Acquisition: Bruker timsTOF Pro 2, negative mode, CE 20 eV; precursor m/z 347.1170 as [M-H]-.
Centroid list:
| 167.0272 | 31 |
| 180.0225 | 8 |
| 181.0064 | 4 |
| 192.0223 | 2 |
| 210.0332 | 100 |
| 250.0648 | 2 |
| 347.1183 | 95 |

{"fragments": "210.0332 C10H9ClNO2-, 181.0064 C9H6ClO2-, 180.0225 C9H7ClNO-, 167.0272 C9H8ClO-", "formula": "C18H21ClN2O3", "rdbe": "9", "groups": "amide, benzene ring, aryl chloride", "smiles": "Cc1noc(C)c1C(C)(C)NC(=O)C1COc2ccc(Cl)cc2C1"}
